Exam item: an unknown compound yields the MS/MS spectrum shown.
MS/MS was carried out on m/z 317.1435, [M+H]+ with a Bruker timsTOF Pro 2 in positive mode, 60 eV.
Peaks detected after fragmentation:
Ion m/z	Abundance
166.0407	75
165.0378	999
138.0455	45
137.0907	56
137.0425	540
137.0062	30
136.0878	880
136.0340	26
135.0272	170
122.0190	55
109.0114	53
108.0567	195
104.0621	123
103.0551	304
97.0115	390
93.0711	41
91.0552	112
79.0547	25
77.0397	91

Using [M+H]+, the arithmetic 317.1435 - 1.0073 gives 316.1362 Da for M.
Taking C16H20N4OS from the 42 candidates at 10 ppm (+1.4 ppm error, RDBE 9).
Taking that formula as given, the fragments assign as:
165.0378 C9H9OS+, loss of C7H12N4
137.0425 C8H9S+, loss of C8H12N4O
136.0878 C7H10N3+, loss of C9H11NOS
108.0567 C5H6N3+, loss of C11H15NOS
97.0115 C5H5S+, loss of C11H16N4O
Substructure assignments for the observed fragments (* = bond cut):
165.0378 *C(=O)c1csc2c1CCCC2
137.0425 *c1csc2c1CCCC2
136.0878 *CCc1nnc2n1CCC2
108.0567 *c1nnc2n1CCC2
Correct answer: c12c(C(=O)NCCc3nnc4n3CCC4)csc1CCCC2 with formula C16H20N4OS
